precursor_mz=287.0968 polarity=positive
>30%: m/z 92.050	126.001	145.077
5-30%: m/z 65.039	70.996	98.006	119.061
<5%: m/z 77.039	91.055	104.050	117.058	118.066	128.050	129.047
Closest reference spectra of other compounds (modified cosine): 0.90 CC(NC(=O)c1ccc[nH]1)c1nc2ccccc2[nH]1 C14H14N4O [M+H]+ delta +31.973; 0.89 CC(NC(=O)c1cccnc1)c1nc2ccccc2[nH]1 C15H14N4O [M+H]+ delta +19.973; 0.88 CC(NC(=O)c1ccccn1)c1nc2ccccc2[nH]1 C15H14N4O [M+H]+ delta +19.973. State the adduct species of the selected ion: [M+H]+. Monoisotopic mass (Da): 286.0888. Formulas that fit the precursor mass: C14H14N4OS (+2.4 ppm), C9H9F3N8 (-2.5 ppm), C10H14N4O6 (-6.3 ppm), C10H20ClFN2O2S (-8.0 ppm), C11H18N4OS2 (-9.4 ppm); 37 CHNOPSFCl formulas within 10 ppm. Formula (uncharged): C14H14N4OS. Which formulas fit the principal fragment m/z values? 145.077 C9H9N2+, 126.001 C5H4NOS+, 119.061 C7H7N2+, 98.006 C4H4NS+, 77.039 C6H5+. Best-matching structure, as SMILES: Cc1ncsc1C(=O)NC(C)c1nc2ccccc2[nH]1. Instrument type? Bruker timsTOF Pro 2. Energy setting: 60 eV. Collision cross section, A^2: 168.2.
